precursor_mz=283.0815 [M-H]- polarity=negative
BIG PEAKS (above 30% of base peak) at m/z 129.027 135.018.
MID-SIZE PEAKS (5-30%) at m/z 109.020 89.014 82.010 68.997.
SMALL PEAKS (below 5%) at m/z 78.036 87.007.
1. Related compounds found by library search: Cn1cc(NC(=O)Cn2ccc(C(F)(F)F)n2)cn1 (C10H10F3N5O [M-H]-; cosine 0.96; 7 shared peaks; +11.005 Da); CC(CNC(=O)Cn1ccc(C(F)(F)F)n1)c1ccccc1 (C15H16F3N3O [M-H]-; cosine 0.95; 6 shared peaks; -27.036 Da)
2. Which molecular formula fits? C12H11F3N4O
3. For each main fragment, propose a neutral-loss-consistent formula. 135.018 C4H2F3N2-; 129.027 C5H3F2N2-; 109.020 C5H2FN2-
4. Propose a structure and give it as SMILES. O=C(Cn1ccc(C(F)(F)F)n1)NCc1cccnc1
5. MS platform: Bruker timsTOF Pro 2
6. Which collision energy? 40 eV
7. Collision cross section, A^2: 161.6
